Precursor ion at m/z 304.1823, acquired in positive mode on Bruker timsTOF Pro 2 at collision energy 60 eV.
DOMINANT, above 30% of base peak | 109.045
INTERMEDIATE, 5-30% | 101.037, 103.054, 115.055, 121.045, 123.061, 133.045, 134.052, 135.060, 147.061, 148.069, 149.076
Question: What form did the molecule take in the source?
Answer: [M+H]+
Question: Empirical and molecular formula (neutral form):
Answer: C17H22FN3O
Question: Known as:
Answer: 1-[(5-ethyl-1,3,4-oxadiazol-2-yl)methyl]-4-(4-fluorophenyl)azepane
Question: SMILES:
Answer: c1(CN2CCCC(c3ccc(F)cc3)CC2)nnc(CC)o1
